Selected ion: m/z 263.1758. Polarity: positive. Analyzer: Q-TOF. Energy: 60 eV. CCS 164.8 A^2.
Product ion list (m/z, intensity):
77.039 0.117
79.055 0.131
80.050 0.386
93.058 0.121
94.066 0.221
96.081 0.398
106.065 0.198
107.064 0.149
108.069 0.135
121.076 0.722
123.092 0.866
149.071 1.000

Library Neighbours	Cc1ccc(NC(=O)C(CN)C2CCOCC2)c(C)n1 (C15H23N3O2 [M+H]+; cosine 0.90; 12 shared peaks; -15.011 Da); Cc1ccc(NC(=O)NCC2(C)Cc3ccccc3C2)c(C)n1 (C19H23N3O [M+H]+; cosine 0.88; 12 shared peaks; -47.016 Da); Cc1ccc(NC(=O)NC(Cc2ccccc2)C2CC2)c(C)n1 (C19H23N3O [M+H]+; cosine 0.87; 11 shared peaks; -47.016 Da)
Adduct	[M+H]+
Formula	C15H22N2O2
Smiles	CCC1OCCCC1C(=O)Nc1ccc(C)nc1C
